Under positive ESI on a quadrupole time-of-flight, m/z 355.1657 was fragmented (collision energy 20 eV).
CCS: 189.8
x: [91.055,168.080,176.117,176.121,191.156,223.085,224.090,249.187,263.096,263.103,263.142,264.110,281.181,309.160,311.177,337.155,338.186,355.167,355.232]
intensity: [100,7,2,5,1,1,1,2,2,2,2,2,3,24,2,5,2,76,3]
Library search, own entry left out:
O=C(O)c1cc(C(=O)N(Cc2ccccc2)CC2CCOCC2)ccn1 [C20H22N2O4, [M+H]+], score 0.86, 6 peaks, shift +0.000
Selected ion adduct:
[M+H]+
Formula:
C20H22N2O4
Assigned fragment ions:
337.155 C20H21N2O3+, 309.160 C19H21N2O2+, 176.121 C12H16O+, 168.080 C12H10N+, 91.055 C7H7+
What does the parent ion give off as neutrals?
H2O (water) to 337.155, CH2O2 (formic acid (or H2O + CO)) to 309.160
SMILES:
O=C(O)c1ccnc(C(=O)N(Cc2ccccc2)CC2CCOCC2)c1
